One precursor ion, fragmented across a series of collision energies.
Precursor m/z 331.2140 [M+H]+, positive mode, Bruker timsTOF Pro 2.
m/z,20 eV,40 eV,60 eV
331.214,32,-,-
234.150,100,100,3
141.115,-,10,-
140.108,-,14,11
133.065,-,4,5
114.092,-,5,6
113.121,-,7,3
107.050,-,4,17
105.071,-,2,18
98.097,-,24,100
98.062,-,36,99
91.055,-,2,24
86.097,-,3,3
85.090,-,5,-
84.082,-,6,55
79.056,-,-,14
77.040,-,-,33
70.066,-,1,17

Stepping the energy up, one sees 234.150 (C14H20NO2+) lose its lead to 98.097 (C6H12N+).
Q: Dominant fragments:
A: 234.150 C14H20NO2+, 141.115 C6H13N4+, 140.108 C8H14NO+, 107.050 C7H7O+, 105.071 C8H9+, 98.097 C6H12N+, 98.062 C5H8NO+, 91.055 C7H7+
Q: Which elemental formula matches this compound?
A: C18H26N4O2
Q: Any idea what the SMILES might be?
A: Cc1nnc(CN2CC(COc3ccccc3)OC(C)(C)C2)n1C
